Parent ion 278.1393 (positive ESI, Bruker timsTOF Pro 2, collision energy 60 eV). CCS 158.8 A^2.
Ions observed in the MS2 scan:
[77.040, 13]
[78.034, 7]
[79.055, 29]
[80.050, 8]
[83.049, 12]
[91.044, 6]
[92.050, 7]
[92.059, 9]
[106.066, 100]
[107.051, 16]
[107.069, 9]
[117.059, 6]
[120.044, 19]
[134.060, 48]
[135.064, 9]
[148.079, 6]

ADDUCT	[M+H]+
FORMULA	C15H19NO4
GROUPS	carboxylic acid, amide, benzene ring
SMILES	CC(C)(CC(=O)O)CC(=O)N1CCOc2ccccc21
NAME	5-(3,4-dihydro-2H-1,4-benzoxazin-4-yl)-3,3-dimethyl-5-oxopentanoic acid
